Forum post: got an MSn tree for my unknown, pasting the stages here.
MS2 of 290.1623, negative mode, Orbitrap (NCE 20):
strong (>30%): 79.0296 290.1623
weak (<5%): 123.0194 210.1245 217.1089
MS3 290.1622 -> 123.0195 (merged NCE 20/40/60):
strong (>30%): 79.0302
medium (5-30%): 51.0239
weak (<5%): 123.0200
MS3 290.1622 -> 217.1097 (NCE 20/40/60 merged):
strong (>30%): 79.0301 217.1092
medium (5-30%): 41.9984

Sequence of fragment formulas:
C14H20N5O2- -(C3H7NO)-> C11H13N4O-
Adduct	[M-H]-
Formula	C14H21N5O2
Smiles	CN(C)C(=O)CN1CCC(NC(=O)c2ccnnc2)CC1
